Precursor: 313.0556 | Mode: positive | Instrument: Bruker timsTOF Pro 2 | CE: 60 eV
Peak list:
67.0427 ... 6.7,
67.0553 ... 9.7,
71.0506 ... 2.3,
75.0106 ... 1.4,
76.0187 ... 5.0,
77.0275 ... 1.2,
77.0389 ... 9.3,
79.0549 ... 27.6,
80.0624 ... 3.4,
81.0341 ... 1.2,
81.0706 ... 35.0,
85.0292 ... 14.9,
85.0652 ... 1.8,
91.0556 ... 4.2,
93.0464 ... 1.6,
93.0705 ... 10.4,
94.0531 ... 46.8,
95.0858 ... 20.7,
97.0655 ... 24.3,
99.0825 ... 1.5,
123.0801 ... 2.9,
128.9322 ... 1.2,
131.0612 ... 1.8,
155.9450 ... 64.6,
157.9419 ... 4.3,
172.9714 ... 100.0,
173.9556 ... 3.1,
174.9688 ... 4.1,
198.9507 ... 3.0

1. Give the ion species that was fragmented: [M+H]+
2. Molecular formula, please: C13H17BrN2O2
3. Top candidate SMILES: O=C(CCC1CCCCO1)Nc1ccc(Br)cn1
